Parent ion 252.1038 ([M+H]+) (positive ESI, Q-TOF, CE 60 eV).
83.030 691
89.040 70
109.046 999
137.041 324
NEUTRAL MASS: 251.0958
FORMULA: C13H14FNO3
DIAGNOSTIC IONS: 109.046 = fluorobenzyl
GROUPS: carboxylic acid, amide, benzene ring, pyrrolidine, aryl fluoride
SMILES: Cc1ccc(C(=O)N2CCC(C(=O)O)C2)c(F)c1
